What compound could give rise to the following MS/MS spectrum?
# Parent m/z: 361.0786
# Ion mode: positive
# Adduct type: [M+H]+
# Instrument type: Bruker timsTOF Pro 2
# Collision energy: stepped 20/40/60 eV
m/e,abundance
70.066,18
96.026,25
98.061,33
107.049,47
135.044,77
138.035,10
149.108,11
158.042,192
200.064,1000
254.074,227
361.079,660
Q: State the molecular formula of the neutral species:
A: C13H14F2N4O4S
Q: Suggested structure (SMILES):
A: CN1CCC(c2nc(-c3ccc(OCC(F)F)cn3)no2)S1(=O)=O
